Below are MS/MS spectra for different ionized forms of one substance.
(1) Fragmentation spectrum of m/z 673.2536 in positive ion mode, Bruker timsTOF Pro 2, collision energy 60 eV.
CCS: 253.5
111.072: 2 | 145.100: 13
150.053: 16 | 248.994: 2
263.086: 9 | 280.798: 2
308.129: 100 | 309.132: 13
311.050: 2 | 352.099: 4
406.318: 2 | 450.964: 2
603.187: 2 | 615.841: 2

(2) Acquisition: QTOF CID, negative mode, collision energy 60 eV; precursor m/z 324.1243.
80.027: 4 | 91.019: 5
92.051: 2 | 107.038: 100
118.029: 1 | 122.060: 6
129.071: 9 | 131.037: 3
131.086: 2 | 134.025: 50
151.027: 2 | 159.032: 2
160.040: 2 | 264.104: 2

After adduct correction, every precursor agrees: 325.1322 from 673.2536 as [2M+Na]+, 325.1316 from 324.1243 as [M-H]-.
Candidate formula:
C19H19NO4
Top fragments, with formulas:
from the [M-H]- precursor, 134.025 C7H4NO2-; 129.071 C10H9-; 122.060 C7H8NO-; 107.038 C6H5NO-; 91.019 C6H3O-
Structure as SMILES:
COc1cc(NC(=O)C2CC2c2cccc(C)c2)ccc1C(=O)O
